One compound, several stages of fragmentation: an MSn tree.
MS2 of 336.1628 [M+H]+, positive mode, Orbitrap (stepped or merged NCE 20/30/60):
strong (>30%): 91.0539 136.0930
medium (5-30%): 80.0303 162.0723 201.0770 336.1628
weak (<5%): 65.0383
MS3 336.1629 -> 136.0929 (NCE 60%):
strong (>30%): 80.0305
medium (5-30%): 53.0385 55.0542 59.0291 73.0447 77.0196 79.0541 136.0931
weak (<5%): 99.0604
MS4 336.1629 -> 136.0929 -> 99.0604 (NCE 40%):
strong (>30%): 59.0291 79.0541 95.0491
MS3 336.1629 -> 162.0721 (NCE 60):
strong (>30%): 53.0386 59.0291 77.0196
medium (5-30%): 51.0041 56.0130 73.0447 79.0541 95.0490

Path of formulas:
C16H20F2N5O+ -(C10H8N4O)-> C6H12F2N+ -(FH4N)-> C6H8F+
C16H20F2N5O+ -(C9H10N4)-> C7H10F2NO+
Composition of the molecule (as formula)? C16H19F2N5O. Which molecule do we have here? N-(1-benzyl-1H-1,2,3-triazol-4-yl)-2-(difluoromethyl)piperidine-1-carboxamide. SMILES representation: O=C(Nc1cn(Cc2ccccc2)nn1)N1CCCCC1C(F)F.
